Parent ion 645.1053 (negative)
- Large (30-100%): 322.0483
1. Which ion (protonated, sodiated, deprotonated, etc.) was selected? [2M-H]-
2. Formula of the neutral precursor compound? C15H14ClNO5
3. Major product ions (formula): 322.0483 C15H13ClNO5-
4. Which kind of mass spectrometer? Bruker timsTOF Pro 2
5. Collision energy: 20 eV
6. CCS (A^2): 231.6
